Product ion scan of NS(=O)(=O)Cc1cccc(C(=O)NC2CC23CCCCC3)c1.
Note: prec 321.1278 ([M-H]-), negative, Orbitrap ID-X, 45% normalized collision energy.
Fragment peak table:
78.973 999
61.970 94
64.970 77
93.960 76
63.962 60
79.981 39
